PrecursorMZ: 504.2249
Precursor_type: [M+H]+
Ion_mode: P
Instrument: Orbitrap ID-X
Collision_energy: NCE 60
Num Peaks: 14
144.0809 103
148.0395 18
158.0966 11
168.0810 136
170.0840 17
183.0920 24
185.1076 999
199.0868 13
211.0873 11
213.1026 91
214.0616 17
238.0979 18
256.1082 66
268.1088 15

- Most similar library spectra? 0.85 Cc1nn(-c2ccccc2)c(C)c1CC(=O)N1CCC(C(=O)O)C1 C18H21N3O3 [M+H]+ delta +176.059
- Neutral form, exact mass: 503.2169
- Formulas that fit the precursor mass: C27H29N5O5 (+1.5 ppm), C20H37ClF6NO2P (+4.3 ppm), C26H30N7O2P (-4.4 ppm); 125 CHNOPSFCl formulas within 5 ppm
- Deduce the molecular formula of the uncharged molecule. C27H29N5O5
- What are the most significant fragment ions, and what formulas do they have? 256.1082 C14H14N3O2+; 213.1026 C13H13N2O+; 185.1076 C12H13N2+; 168.0810 C12H10N+; 144.0809 C10H10N+
- Which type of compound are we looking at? Organoheterocyclic compounds > Diazanaphthalenes > Benzodiazines
- NP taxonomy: Alkaloids; Anthranilic acid alkaloids
- Putative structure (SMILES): CC(C)C1(O)NC(=O)C(CC2(O)c3ccccc3N3C(=O)C(C)(C)NC32)n2c1nc1ccccc1c2=O
- Library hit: Scequinadoline I
